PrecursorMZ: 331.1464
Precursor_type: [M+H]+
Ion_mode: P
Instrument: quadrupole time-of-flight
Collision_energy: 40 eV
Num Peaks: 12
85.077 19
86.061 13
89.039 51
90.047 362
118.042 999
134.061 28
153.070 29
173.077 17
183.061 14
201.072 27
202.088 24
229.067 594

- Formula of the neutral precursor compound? C18H19FN2O3
- Which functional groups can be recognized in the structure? amide, benzene ring, aryl fluoride
- Tentative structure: NC(=O)CCCNC(=O)c1cccc(COc2cccc(F)c2)c1
- Annotated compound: 4-({3-[(3-fluorophenoxy)methyl]phenyl}formamido)butanamide
